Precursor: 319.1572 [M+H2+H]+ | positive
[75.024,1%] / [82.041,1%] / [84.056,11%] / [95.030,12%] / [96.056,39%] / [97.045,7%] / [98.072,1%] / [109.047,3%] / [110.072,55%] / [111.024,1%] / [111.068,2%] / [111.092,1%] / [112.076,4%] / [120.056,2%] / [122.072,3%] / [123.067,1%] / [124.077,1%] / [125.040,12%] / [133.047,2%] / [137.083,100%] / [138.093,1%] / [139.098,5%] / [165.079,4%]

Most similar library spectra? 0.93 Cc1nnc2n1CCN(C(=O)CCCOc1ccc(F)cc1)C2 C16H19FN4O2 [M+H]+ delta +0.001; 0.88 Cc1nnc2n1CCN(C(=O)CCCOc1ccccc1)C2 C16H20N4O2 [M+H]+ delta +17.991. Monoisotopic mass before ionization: 316.1358. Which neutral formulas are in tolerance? C16H17FN4O2 (+2.3 ppm), C8H21FN6O4S (+4.3 ppm), C16H20N4OS (-4.8 ppm), C9H22FN4O5P (+9.8 ppm), C13H18F6N2 (-9.9 ppm); 46 CHNOPSFCl formulas within 10 ppm. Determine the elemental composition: C16H20N4OS. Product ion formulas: 139.098 C6H11N4+; 137.083 C6H9N4+; 125.040 C7H9S+; 110.072 C5H8N3+; 96.056 C4H6N3+. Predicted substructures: amide; thiophene. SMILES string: c12scc(C(=O)NCCc3nnc4n3CCC4)c1CCCC2. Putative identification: N-(2-{5H,6H,7H-pyrrolo[2,1-c][1,2,4]triazol-3-yl}ethyl)-4,5,6,7-tetrahydro-1-benzothiophene-3-carboxamide. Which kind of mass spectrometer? Bruker timsTOF Pro 2. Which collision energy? 60 eV.
